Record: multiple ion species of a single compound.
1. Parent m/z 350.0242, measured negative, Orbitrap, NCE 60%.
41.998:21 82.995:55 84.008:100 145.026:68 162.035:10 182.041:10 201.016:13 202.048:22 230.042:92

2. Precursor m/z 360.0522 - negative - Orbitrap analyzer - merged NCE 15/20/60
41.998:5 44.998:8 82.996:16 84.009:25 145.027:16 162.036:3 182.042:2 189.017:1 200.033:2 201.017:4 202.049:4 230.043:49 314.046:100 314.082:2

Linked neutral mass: 315.0548 from 350.0242 as [M+Cl]-, 315.0540 from 360.0522 as [M+HCOO]-
formula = C14H12F3NO2S
fragments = from the [M+Cl]- precursor, 84.008 C3H2NO2-; 41.998 CNO-
smiles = FC(F)(F)c1cccc(C(=O)NCC(O)c2cccs2)c1
